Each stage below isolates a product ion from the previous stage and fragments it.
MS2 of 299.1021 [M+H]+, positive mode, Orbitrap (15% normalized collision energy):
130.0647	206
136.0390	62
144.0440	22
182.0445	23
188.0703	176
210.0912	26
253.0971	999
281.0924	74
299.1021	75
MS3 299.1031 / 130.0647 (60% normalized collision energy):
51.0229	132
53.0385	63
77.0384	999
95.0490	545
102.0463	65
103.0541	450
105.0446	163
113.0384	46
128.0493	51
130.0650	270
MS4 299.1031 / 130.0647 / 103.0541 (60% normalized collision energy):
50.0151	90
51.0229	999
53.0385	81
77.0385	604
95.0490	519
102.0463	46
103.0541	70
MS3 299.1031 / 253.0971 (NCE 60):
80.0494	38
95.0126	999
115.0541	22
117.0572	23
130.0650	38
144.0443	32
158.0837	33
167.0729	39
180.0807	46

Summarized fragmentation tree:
C16H15N2O4+, minus C7H7NO4 gives C9H8N+, minus CHN gives C8H7+
C16H15N2O4+, minus CH2O2 gives C15H13N2O2+
Which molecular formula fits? C16H14N2O4
Putative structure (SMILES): O=C(NC(Cc1c[nH]c2ccccc12)C(=O)O)c1ccco1
So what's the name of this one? 2-[(Furan-2-carbonyl)-amino]-3-(1H-indol-3-yl)-propionic acid
